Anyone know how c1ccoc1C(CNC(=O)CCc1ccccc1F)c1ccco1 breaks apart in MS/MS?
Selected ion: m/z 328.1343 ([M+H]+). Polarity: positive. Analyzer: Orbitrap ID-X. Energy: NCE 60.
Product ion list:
65.038	16	C5H5+
82.065	13	C5H8N+
93.033	100	C6H5O+
103.054	18	C8H7+
105.070	25	C8H9+
109.045	23	C7H6F+
110.060	22	C6H8NO+
123.060	61	C8H8F+
